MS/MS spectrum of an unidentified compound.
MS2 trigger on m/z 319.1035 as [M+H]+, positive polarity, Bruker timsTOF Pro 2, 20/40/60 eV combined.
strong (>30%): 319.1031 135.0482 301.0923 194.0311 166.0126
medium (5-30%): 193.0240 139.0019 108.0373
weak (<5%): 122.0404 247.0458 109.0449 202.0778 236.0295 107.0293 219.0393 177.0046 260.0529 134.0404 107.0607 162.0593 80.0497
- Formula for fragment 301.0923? C15H14FN4S+
- Class-specific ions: 109.0449 = fluorobenzyl
- Deduce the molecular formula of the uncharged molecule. C15H15FN4OS
- Equivalents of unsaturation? 10
- What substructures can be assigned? alcohol, aniline nitrogen, benzene ring, imidazole, aryl fluoride
- Structure, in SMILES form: OC(CNc1nn2cc(-c3ccc(F)cc3)nc2s1)C1CC1
